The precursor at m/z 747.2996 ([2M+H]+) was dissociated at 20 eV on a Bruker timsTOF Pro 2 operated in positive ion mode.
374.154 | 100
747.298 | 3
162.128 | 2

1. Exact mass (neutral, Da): 373.1460
2. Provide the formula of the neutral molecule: C19H23N3O3S
3. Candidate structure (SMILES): Cc1ccccc1C1(CNC(=O)NCc2ccc(S(N)(=O)=O)cc2)CC1
